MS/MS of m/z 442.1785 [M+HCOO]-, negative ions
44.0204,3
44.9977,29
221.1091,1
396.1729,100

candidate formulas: C22H24FN3O3 (+0.3 ppm), C16H29ClF5NO2 (-1.0 ppm), C21H29ClFNO3 (-4.3 ppm), C22H27ClF3N (+4.7 ppm); 45 CHNOPSFCl formulas within 5 ppm
formula: C22H24FN3O3
precursor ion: C23H25FN3O5-
fragments: 396.1729 C22H23FN3O3-
neutral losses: CH2O2 (formic acid from the adduct) to 396.1729
groups: amide, secondary amine, benzene ring, piperidine, aryl fluoride
smiles: O=C(NC1CCN(C(=O)C2NCCOc3ccccc32)CC1)c1ccc(F)cc1
instrument: Orbitrap ID-X
collision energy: 15% (normalized)
